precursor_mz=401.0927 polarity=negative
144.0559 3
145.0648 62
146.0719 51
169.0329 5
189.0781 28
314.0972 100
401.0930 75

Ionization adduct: [M-H]-
Best-fit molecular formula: C18H18N4O5S
Write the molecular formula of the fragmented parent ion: C18H17N4O5S-
Peak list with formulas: 189.0781 C9H9N4O-, 169.0329 C8H9O2S-, 146.0719 C8H8N3-
What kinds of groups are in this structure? carboxylic acid; aniline nitrogen; sulfonamide; benzene ring
In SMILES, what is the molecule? Cc1ccc(S(=O)(=O)Nc2cccc(-n3cn[nH]c3=O)c2C)c(C)c1C(=O)O
MS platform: Bruker timsTOF Pro 2
Collision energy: stepped 20/40/60 eV
CCS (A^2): 194.1
